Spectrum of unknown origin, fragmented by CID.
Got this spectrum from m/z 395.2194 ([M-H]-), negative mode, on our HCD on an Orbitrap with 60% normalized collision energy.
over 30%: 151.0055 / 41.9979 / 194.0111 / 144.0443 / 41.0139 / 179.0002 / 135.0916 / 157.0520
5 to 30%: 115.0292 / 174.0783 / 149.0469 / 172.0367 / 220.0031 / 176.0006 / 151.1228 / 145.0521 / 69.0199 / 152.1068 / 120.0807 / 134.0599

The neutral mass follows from [M-H]- as 395.2194 + 1.0073 = 396.2267 Da.
Within 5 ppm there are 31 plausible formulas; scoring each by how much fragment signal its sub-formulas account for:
C16H29ClN10 +0.4 ppm, 58%
C21H36N2OS2 -0.6 ppm, 58%
C20H32N2O6 +1.6 ppm, 60%
C21H28N6O2 -1.8 ppm, 87%
C18H29FN6O3 -4.6 ppm, 81%
Highest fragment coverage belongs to C21H28N6O2, which deviates by -1.8 ppm and has RDBE 11.
Taking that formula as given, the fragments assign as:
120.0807 C8H10N-, loss of C13H17N5O2
69.0199 CHN4-, loss of C20H26N2O2
41.9979 CNO-, loss of C20H27N5O; cyanate
Give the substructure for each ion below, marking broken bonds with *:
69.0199 *n1cnnn1
Compound: COc1ccc2[nH]cc(CCNC(=O)CC3(Cn4cnnn4)CCCCC3)c2c1; Formula: C21H28N6O2
